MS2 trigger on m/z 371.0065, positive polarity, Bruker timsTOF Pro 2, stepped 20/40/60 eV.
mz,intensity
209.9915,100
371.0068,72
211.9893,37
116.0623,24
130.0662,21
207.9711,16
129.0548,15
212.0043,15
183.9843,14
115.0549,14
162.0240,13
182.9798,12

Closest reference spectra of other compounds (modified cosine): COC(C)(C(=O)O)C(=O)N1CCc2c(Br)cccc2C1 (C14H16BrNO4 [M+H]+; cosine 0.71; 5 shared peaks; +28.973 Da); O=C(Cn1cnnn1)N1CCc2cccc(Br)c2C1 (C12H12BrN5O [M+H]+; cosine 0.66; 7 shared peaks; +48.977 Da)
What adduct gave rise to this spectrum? [M+H]+
Which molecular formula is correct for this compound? C14H15BrN2O3S
Fragment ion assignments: 209.9915 C9H9BrN+; 162.0240 C5H8NO3S+; 130.0662 C9H8N+; 116.0623 C9H8+; 115.0549 C9H7+
2D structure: Cc1noc(C)c1S(=O)(=O)N1CCc2cc(Br)ccc2C1
